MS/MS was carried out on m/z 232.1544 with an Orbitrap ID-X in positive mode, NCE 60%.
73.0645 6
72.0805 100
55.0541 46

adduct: [M+H]+
candidate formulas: C11H21NO4 (+0.3 ppm)
formula: C11H21NO4
fragments: 73.0645 C4H9O+; 72.0805 C4H10N+; 55.0541 C4H7+
diagnostic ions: 72.0805 = valine immonium
smiles: COC(=O)C(NC(=O)C(O)C(C)C)C(C)C
